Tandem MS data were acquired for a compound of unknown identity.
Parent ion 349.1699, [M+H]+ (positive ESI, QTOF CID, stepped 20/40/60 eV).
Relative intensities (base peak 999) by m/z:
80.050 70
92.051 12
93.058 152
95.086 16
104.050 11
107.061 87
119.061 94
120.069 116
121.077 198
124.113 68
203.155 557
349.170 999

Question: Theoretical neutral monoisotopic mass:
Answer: 348.1620
Question: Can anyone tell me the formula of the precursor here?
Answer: C17H25N4O2S+
Question: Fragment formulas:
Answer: 203.155 C13H19N2+; 121.077 C7H9N2+; 120.069 C7H8N2+; 119.061 C7H7N2+; 93.058 C6H7N+
Question: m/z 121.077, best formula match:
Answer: C7H9N2+
Question: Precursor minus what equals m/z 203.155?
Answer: C4H6N2O2S
Question: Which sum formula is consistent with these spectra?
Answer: C17H24N4O2S
Question: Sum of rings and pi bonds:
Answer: 8
Question: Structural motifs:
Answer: sulfonamide; pyridine; pyrazole
Question: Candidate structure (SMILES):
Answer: Cn1cc(S(=O)(=O)N(Cc2ccncc2)CC2CCCCC2)cn1
